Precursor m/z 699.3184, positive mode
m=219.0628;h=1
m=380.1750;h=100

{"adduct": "[2M+H]+", "neutral_mass": "349.1557", "formula": "C18H24ClN3O2", "instrument": "Bruker timsTOF Pro 2", "collision_energy": "40 eV", "ccs": "261.7"}
